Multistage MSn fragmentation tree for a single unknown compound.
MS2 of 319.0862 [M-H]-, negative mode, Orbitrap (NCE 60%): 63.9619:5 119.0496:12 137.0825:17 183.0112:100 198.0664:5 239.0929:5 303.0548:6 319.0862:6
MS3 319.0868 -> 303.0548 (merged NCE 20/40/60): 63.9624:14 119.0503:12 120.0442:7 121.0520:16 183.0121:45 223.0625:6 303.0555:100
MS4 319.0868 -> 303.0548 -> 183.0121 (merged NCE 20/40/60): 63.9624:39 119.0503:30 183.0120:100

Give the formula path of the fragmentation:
C14H15N4O3S- -(CH4)-> C13H11N4O3S- -(C5H4N4)-> C8H7O3S-
FORMULA	C14H16N4O3S
SMILES	CN(C)c1ncc(NS(=O)(=O)c2ccc3c(c2)CCO3)cn1
